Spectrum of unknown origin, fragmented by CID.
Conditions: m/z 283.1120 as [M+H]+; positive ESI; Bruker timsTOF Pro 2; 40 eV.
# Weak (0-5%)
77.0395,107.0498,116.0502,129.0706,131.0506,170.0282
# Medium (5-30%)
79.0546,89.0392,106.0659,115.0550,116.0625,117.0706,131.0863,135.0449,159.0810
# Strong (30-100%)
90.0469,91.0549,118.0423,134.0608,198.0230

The [M+H]+ assignment implies a neutral mass of 283.1120 - 1.0073 = 282.1047 Da.
31 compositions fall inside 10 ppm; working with C13H18N2O3S (+3.2 ppm; RDBE 6).
Fragment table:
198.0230 C8H8NO3S+, loss of C5H11N
159.0810 C11H11O+, loss of C2H8N2O2S
134.0608 C8H8NO+, loss of C5H11NO2S
118.0423 C8H6O+, loss of C5H13N2O2S
106.0659 C7H8N+, loss of C6H11NO3S
91.0549 C7H7+, loss of C6H12N2O3S; benzyl/tropylium
90.0469 C7H6+, loss of C6H13N2O3S
89.0392 C7H5+, loss of C6H14N2O3S
79.0546 C6H7+, loss of C7H12N2O3S
Pretty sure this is C=CCC(C)NC(=O)c1cccc(CS(N)(=O)=O)c1 - formula checks out as C13H18N2O3S.
